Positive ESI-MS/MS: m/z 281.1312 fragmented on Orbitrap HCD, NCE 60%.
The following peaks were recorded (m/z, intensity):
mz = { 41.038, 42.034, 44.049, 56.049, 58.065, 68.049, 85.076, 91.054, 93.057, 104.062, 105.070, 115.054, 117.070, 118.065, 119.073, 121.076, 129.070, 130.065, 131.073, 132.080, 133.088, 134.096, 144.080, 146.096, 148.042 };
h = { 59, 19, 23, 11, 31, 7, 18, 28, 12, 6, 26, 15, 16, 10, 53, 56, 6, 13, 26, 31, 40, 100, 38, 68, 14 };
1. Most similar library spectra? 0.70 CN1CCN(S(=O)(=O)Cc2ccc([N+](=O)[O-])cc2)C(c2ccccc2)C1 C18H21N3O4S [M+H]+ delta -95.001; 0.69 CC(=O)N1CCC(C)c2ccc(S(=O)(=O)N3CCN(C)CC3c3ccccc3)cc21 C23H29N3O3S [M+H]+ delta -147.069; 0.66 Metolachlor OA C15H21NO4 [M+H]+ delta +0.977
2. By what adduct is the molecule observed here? [M+H]+
3. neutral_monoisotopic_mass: 280.1245
4. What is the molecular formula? C14H20N2O2S
5. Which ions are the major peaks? 146.096 C10H12N+; 144.080 C10H10N+; 134.096 C9H12N+; 133.088 C9H11N+; 132.080 C9H10N+; 119.073 C8H9N+; 58.065 C3H8N+; 41.038 C3H5+
6. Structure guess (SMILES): CN1CCN(S(=O)(=O)C2CC2)C(c2ccccc2)C1
